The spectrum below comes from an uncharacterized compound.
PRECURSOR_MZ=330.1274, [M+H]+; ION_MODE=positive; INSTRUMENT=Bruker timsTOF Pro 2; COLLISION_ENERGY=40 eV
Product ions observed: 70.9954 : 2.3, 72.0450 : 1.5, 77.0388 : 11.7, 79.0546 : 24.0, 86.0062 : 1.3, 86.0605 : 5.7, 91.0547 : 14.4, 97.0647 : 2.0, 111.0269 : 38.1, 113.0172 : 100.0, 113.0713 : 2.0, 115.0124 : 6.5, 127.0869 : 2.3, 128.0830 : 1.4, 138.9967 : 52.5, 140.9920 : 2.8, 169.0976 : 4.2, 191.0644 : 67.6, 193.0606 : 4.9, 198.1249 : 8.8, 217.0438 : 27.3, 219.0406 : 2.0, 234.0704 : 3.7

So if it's [M+H]+, the molecule itself is 330.1274 - 1.0073 = 329.1201 Da.
Candidates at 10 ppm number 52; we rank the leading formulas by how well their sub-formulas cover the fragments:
C17H19N3O2S +1.0 ppm, 95%
C10H16FN9OS +5.7 ppm, 95%
C12H20ClN7S +3.6 ppm, 89%
Tie-break: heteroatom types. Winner C17H19N3O2S (+1.0 ppm, RDBE 10); runner-up C10H16FN9OS needs more element kinds.
My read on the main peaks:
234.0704 C11H12N3OS+, loss of C6H8O
217.0438 C11H9N2OS+, loss of C6H11NO
191.0644 C10H11N2S+, loss of C7H9NO2
138.9967 C5H3N2OS+, loss of C12H17NO
113.0172 C4H5N2S+, loss of C13H15NO2
91.0547 C7H7+, loss of C10H13N3O2S; benzyl/tropylium
86.0605 C4H8NO+, loss of C13H12N2OS
79.0546 C6H7+, loss of C11H13N3O2S
77.0388 C6H5+, loss of C11H15N3O2S; phenyl
Substructure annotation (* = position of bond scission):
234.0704 *NC(=O)Nc1nc(Cc2ccccc2)cs1
217.0438 *C(=O)Nc1nc(Cc2ccccc2)cs1
191.0644 *Nc1nc(Cc2ccccc2)cs1
138.9967 *Cc1csc(NC(*)=O)n1
The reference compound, O=C(Nc1nc(Cc2ccccc2)cs1)NC1C=CC(CO)C1, has the formula C17H19N3O2S.
